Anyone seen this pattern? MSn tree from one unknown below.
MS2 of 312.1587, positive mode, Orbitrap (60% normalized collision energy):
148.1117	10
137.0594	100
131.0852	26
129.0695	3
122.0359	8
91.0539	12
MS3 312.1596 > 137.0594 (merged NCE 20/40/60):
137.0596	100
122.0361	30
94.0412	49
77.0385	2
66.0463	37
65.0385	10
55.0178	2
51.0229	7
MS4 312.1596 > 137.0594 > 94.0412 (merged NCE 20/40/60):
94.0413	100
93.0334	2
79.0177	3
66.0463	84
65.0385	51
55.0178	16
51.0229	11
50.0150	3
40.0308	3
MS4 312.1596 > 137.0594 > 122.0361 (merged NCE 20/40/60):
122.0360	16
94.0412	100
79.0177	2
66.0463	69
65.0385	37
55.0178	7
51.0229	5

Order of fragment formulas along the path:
C19H22NO3+ -(C11H13NO)-> C8H9O2+ -(C2H3O)-> C6H6O+
C19H22NO3+ -(C11H13NO)-> C8H9O2+ -(CH3)-> C7H6O2+
Adduct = [M+H]+
Formula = C19H21NO3
Smiles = COc1cc(CC(=O)N2CCC(c3ccccc3)C2)ccc1O
